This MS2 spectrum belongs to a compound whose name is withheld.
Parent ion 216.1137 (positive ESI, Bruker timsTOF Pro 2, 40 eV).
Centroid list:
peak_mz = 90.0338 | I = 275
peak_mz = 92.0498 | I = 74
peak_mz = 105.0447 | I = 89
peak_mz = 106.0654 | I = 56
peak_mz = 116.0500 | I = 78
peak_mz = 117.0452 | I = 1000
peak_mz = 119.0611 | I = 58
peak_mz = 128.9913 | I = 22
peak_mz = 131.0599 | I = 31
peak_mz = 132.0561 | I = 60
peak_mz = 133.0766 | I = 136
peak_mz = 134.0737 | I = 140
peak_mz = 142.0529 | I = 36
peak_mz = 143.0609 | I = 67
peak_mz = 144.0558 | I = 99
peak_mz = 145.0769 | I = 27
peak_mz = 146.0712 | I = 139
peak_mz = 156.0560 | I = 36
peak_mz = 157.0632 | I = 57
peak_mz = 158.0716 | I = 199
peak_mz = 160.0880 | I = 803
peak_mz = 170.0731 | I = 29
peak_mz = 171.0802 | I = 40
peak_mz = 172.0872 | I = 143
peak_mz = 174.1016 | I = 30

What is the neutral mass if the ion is [M+H-CH3OH]+? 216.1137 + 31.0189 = 247.1326 Da.
Mass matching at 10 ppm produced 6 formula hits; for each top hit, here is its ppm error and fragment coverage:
C13H17N3O2 +2.3 ppm, 98%
C10H18FN3O3 -2.4 ppm, 9%
C11H22NO3P -4.4 ppm, 9%
C8H17F4N3O +7.5 ppm, 16%
Second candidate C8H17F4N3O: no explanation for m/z 160.0880. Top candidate C13H17N3O2: C9H10N3+.
The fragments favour C13H17N3O2 (+2.3 ppm; RDBE 7).
Here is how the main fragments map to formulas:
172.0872 C10H10N3+, loss of C2H4O
160.0880 C9H10N3+, loss of C3H4O
158.0716 C9H8N3+, loss of C3H6O
146.0712 C8H8N3+, loss of C4H6O
144.0558 C8H6N3+, loss of C4H8O
134.0737 C7H8N3+, loss of C5H6O
133.0766 C8H9N2+, loss of C4H5NO
117.0452 C7H5N2+, loss of C5H9NO
90.0338 C6H4N+, loss of C6H10N2O
Matched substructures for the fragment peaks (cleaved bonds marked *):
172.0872 *CCN(C*)c1nc(C#N)ccc1C
134.0737 *N(*)c1nc(C#N)ccc1C
117.0452 *c1nc(C#N)ccc1C
90.0338 *c1ccc(C)c(*)n1
The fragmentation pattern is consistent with COCC1CN(c2nc(C#N)ccc2C)CCO1, formula C13H17N3O2.
This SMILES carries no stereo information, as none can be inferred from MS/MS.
